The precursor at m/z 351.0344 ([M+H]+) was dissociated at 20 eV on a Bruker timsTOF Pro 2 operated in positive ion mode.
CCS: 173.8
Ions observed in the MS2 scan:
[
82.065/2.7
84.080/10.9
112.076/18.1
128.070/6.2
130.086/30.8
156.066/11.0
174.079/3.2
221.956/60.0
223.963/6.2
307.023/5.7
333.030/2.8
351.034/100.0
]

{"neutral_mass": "350.0266", "formula": "C15H15BrN2O3", "fragments": "221.956 C9H5BrNO+, 156.066 C7H10NO3+, 130.086 C6H12NO2+, 112.076 C6H10NO+, 84.080 C5H10N+", "smiles": "CC1(C(=O)O)CCN(C(=O)c2cc3ccc(Br)cc3[nH]2)C1"}
